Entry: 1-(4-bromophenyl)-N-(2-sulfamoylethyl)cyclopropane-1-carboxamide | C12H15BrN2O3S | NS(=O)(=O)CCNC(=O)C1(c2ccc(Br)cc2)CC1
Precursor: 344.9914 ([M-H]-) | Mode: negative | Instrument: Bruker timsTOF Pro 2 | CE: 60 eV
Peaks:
strong (>30%): 79.981 / 78.974 / 61.971
medium (5-30%): 93.998 / 63.963 / 78.918
Ion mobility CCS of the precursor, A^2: 172.7
